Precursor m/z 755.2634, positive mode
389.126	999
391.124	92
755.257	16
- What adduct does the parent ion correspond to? [2M+Na]+
- Molecular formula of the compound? C16H22N4O4S
- Composition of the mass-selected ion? C32H44N8NaO8S2+
- Which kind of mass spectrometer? Bruker timsTOF Pro 2
- Energy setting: 20 eV
- CCS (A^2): 266.6
